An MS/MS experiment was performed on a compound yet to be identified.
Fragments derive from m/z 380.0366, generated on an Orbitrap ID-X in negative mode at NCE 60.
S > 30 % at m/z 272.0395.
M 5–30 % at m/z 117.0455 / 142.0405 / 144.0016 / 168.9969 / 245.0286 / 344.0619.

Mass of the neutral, [M+Cl]- basis: 380.0366 - 34.9694 = 345.0672 Da
Elemental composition C17H13ClFN3O2 (-2.4 ppm, RDBE 12), picked from 48 formulas within 5 ppm.
Reading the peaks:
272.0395 C14H8ClFN3-, loss of C3H5ClO2
144.0016 C6H4ClFN-, loss of C11H9ClN2O2
142.0405 C8H4N3-, loss of C9H9Cl2FO2
Substructure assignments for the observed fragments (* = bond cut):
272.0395 *c1nc(Nc2ccc(F)c(Cl)c2)c2ccccc2n1
144.0016 *Nc1ccc(F)c(Cl)c1
142.0405 *Nc1nc(*)nc2ccccc12
All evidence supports C17H13ClFN3O2 with the connectivity CCOC(=O)c1nc(Nc2ccc(F)c(Cl)c2)c2ccccc2n1.
